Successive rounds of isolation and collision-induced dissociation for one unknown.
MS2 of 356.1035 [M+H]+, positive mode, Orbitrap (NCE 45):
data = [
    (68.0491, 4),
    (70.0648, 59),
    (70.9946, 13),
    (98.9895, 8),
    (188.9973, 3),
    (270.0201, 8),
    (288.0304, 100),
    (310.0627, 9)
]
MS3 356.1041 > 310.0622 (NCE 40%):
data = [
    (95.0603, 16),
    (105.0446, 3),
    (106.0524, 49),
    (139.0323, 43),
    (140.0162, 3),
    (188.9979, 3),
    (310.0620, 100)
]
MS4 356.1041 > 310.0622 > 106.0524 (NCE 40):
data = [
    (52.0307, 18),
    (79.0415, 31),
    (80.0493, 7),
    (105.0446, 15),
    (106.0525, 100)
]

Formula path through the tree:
C16H17F3N3OS+ -(C2H6O)-> C14H11F3N3S+
FORMULA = C16H16F3N3OS
SMILES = Cc1sc(-c2ccc(C(F)(F)F)cc2)nc1C(=O)N1CCC(N)C1
